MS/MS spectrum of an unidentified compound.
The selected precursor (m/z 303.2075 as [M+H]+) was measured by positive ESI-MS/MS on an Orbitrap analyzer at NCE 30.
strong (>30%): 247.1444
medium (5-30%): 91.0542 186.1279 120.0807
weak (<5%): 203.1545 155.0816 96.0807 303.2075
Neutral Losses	C4H8 (butene) to 247.1444
Formula	C18H26N2O2
Smiles	CC(C)(C)OC(=O)NC1CN(Cc2ccccc2)CC12CC2
